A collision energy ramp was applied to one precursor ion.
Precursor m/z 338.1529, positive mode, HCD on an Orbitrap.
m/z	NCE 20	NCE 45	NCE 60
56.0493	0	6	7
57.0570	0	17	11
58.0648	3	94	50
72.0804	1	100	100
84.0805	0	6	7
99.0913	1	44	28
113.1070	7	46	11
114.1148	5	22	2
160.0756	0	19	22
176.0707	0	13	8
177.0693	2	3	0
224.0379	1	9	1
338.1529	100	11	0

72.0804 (C4H10N+) becomes the base peak at high energy, while 338.1529 (C16H24N3O3S+) holds that role at low energy.
Which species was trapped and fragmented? [M+H]+
What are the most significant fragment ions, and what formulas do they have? 160.0756 C10H10NO+, 114.1148 C6H14N2+, 113.1070 C6H13N2+, 99.0913 C5H11N2+, 72.0804 C4H10N+, 58.0648 C3H8N+, 57.0570 C3H7N+
Molecular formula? C16H23N3O3S
Enter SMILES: CCN1CCN(S(=O)(=O)c2ccc(N3CCCC3=O)cc2)CC1
